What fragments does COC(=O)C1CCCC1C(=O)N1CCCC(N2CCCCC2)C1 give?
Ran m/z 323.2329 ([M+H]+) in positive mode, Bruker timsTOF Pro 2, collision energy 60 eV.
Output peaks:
strong (>30%): 84.0814
medium (5-30%): 67.0549 95.0498 178.1231 110.0606
weak (<5%): 82.0659 65.0393 82.0296
